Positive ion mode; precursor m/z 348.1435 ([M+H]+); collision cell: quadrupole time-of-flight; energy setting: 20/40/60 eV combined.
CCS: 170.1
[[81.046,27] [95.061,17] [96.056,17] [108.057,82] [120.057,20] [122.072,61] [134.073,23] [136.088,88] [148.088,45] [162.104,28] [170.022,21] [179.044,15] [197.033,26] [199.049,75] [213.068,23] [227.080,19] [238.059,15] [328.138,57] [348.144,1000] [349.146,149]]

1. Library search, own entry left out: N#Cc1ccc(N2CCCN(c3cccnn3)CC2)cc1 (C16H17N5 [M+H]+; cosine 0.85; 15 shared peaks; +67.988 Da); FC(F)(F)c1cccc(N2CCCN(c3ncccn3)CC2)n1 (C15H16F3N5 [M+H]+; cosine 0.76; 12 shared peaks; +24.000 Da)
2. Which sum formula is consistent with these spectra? C17H16F3N5
3. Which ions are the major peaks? 328.138 C17H16F2N5+, 199.049 C9H6F3N2+, 148.088 C8H10N3+, 136.088 C7H10N3+, 122.072 C6H8N3+, 108.057 C5H6N3+
4. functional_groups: aniline nitrogen; nitrile; benzene ring; trifluoromethyl
5. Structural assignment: N#Cc1ccc(N2CCCN(c3cccnn3)CC2)cc1C(F)(F)F
